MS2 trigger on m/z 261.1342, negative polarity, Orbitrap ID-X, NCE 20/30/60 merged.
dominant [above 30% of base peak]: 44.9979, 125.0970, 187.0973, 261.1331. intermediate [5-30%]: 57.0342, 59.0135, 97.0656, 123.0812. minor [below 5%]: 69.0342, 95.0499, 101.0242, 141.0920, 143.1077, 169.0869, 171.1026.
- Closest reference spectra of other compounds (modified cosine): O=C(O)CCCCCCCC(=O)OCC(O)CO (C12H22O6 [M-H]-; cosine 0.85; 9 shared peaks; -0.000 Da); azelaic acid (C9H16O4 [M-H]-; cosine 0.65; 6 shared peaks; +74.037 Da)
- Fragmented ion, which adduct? [M+HCOO]-
- Exact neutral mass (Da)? 216.1362
- Which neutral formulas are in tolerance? C11H20O4 (-0.7 ppm)
- Formula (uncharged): C11H20O4
- m/z 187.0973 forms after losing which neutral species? C3H6O2
- Rings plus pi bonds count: 2
- Assign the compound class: Fatty Acyls / Fatty alcohols
- Inferred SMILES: CCCCCC(O)C1CC(CO)OC1=O
